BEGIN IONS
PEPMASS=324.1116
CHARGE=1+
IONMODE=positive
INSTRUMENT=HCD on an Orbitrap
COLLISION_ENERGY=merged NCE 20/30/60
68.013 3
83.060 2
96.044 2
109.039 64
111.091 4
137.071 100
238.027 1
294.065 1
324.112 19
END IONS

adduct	[M+H]+
candidate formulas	C9H21F3N3O2PS (-0.3 ppm), C16H13F4N3 (-0.7 ppm), C12H21NO7S (+1.4 ppm), C15H18ClN3O3 (+2.0 ppm), C11H22ClF3NO2P (+4.5 ppm); 28 CHNOPSFCl formulas within 5 ppm
formula	C15H18ClN3O3
fragments	137.071 C7H9N2O+; 111.091 C6H11N2+; 109.039 C5H5N2O+
smiles	CCn1cc(C(=O)Nc2cc(OC)c(Cl)cc2OC)c(C)n1
